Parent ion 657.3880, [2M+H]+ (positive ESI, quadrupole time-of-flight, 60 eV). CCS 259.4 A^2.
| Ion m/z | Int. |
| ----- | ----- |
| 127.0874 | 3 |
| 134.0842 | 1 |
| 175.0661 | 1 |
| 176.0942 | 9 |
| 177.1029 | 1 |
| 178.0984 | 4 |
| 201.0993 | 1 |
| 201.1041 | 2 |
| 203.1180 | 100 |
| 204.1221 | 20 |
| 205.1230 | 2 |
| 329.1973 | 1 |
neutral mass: 328.1899
formula: C18H24N4O2
smiles: CC(=O)N1CCc2cc(NC(C)c3nc(C(C)(C)C)no3)ccc21
